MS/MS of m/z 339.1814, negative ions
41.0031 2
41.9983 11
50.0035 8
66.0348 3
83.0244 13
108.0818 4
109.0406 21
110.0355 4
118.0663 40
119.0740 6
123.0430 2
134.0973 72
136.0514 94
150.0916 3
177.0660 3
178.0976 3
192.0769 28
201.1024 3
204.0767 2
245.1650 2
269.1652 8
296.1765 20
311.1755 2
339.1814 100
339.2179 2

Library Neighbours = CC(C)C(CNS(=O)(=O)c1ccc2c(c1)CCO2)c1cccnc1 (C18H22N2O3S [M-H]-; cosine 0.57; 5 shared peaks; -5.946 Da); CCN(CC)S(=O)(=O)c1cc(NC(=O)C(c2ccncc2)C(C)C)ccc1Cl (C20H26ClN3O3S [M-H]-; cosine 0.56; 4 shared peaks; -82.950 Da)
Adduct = [M-H]-
Candidate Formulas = C13H29ClN4O4 (+2.8 ppm), C17H23F3N4 (+3.5 ppm), C19H24N4O2 (-3.7 ppm), C19H29FO2S (+4.3 ppm), C11H25FN6O5 (+4.8 ppm); 21 CHNOPSFCl formulas within 5 ppm
Formula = C19H24N4O2
Fragments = 136.0514 C6H6N3O-, 134.0973 C9H12N-, 118.0663 C8H8N-
Diagnostic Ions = 41.9983 = cyanate
Groups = amide; benzene ring; piperidine
Smiles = CC(C)c1cccc(NC(=O)C2CCCN(c3cn[nH]c(=O)c3)C2)c1
Name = 1-(6-OXO-1,6-DIHYDROPYRIDAZIN-4-YL)-N-[3-(PROPAN-2-YL)PHENYL]PIPERIDINE-3-CARBOXAMIDE
Instrument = Orbitrap ID-X, MSn scans merged into one pseudo-MS2
Collision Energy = stepped or merged NCE 20/30/40/45/60
